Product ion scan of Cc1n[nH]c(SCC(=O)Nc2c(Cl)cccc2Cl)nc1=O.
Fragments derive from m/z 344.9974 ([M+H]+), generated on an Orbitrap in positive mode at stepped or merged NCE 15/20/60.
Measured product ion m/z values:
42.0336 9
69.0443 46
99.0007 6
128.0273 3
156.0223 4
173.9869 2
184.0175 100
